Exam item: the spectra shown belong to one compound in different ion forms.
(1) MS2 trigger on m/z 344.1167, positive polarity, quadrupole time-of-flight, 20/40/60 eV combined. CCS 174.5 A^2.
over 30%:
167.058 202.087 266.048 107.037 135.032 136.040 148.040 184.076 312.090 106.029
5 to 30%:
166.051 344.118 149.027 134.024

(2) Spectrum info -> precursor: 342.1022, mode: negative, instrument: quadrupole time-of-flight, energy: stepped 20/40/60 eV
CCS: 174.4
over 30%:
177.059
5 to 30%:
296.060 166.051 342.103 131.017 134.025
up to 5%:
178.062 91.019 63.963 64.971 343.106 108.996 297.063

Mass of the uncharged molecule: 343.1094 from 344.1167 as [M+H]+; 343.1095 from 342.1022 as [M-H]-.
Q: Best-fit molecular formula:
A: C15H21NO6S
Q: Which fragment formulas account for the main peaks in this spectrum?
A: from the [M+H]+ precursor, 266.048 C12H12NO4S+; 167.058 C8H9NO3+; 136.040 C7H6NO2+; 135.032 C7H5NO2+; 107.037 C6H5NO+
Q: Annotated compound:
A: methyl 2-(2-cyclopropyl-2-ethoxyethanesulfonamido)-3-hydroxybenzoate
Q: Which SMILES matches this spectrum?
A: CCOC(CS(=O)(=O)Nc1c(O)cccc1C(=O)OC)C1CC1
